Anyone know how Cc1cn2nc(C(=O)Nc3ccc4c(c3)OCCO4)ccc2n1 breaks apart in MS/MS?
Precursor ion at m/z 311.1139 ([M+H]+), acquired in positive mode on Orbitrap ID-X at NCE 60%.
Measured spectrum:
56.0493   11
94.0648   4 <C6H8N+>
95.0488   3 <C6H7O+>
104.0492   11 <C7H6N+>
106.0285   4 <C6H4NO+>
107.0602   2
122.0598   4 <C7H8NO+>
134.0711   59 <C7H8N3+>
150.0549   100 <C8H8NO2+>
